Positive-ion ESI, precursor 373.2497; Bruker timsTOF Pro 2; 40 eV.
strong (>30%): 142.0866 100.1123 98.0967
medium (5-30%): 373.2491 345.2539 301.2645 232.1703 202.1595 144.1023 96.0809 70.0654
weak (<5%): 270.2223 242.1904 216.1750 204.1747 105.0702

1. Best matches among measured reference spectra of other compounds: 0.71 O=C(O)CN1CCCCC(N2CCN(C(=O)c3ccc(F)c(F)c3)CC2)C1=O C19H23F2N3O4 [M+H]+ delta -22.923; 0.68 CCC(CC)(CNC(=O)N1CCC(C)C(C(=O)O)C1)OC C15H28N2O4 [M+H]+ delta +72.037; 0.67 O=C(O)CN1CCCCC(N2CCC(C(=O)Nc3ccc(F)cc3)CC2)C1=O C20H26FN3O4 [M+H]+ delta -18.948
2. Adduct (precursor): [M+H]+
3. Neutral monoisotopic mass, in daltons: 372.2413
4. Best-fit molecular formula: C22H32N2O3
5. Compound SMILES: Cc1ccc(CCC2CCN(C3CCCCN(CC(=O)O)C3=O)CC2)cc1
6. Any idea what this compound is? 2-(3-{4-[2-(4-methylphenyl)ethyl]piperidin-1-yl}-2-oxoazepan-1-yl)acetic acid
